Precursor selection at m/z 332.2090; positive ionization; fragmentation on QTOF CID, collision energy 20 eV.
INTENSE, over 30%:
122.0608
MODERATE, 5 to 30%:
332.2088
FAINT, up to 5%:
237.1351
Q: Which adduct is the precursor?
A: [M+H]+
Q: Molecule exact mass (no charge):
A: 331.2008
Q: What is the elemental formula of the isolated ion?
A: C17H26N5O2+
Q: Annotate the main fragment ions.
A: 237.1351 C11H17N4O2+, 122.0608 C7H8NO+
Q: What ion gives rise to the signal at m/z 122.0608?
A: C7H8NO+
Q: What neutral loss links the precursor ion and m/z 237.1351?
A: C6H9N
Q: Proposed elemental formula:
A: C17H25N5O2
Q: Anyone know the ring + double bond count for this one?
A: 8
Q: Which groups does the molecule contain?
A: amide
Q: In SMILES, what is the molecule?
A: Cc1c(C(=O)NC2CCCCC2Cc2n[nH]c(=O)n2C)ccn1C
